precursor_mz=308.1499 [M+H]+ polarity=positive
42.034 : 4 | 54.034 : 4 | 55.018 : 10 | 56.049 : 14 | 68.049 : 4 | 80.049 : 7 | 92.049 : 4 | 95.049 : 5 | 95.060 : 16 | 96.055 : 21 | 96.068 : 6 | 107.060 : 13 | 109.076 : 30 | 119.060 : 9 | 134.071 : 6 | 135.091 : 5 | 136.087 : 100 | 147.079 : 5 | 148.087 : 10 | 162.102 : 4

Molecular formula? C17H17N5O
Give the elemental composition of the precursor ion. C17H18N5O+
Top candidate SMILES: Cc1cnc(C)c(N2CC(c3nc(-c4ccccc4)no3)C2)n1
MS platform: Orbitrap ID-X
Which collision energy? NCE 60
